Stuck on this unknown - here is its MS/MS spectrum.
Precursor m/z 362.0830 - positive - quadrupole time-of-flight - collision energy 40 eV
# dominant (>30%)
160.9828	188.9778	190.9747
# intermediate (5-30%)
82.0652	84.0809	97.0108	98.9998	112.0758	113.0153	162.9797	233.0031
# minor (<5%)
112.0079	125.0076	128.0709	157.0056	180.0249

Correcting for [M+H]+, the parent compound comes out at 362.0830 - 1.0073 = 361.0757 Da.
Mass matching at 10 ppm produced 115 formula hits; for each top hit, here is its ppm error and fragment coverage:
C15H20ClNO5S +1.8 ppm, 96%
C14H20NO6PS +2.3 ppm, 96%
C12H22F2NO3PS2 +2.9 ppm, 98%
Both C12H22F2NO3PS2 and C15H20ClNO5S rationalize the MS/MS pattern to the same extent, and the correct formula is C15H20ClNO5S (+1.8 ppm, RDBE 6).
Interpreting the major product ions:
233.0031 C9H10ClO3S+, loss of C6H11NO2
188.9778 C7H6ClO2S+, loss of C8H15NO3
160.9828 C6H6ClOS+, loss of C9H15NO4
128.0709 C6H10NO2+, loss of C9H11ClO3S
113.0153 C6H6Cl+, loss of C9H15NO5S
112.0758 C6H10NO+, loss of C9H11ClO4S
84.0809 C5H10N+, loss of C10H11ClO5S; tetrahydropyridinium (piperidine type)
82.0652 C5H8N+, loss of C10H13ClO5S
Substructure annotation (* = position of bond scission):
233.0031 *S(=O)(=O)c1cc(Cl)c(C)cc1OCC
188.9778 *c1cc(C)c(Cl)cc1S(*)(=O)=O
128.0709 *N1CCC(C(=O)O)CC1
112.0758 *C(=O)C1CCN(*)CC1
The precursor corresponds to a C15H20ClNO5S species with structure CCOc1cc(C)c(Cl)cc1S(=O)(=O)N1CCC(C(=O)O)CC1.
